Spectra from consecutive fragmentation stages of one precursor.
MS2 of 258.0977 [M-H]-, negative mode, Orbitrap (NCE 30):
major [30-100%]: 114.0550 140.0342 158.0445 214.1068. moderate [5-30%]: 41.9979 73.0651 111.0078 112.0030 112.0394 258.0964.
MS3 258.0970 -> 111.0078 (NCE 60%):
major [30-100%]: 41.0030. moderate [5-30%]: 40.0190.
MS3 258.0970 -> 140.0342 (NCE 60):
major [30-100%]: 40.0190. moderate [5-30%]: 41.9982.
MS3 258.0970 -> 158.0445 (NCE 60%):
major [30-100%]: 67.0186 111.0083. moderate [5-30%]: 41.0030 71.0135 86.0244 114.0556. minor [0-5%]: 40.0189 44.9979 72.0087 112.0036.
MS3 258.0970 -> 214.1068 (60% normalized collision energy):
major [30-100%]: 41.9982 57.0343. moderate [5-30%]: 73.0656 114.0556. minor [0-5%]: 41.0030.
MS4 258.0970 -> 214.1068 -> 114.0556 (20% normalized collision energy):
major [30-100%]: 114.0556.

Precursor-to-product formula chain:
C11H16NO6- -(C6H13NO3)-> C5H3O3-
C11H16NO6- -(CO2)-> C10H16NO4- -(C5H8O2)-> C5H8NO2-
- Which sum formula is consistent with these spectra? C11H17NO6
- Structure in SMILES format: CC(C)(C)OC(=O)N1CCC(C(=O)O)C1C(=O)O
